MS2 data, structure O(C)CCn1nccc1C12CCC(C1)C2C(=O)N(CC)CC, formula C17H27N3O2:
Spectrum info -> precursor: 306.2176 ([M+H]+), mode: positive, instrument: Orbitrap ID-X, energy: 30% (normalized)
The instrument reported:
- 306.218, 34
- 233.128, 100
- 205.133, 11
- 201.102, 23
- 191.118, 17
- 175.087, 7
- 74.096, 41
- 67.054, 8
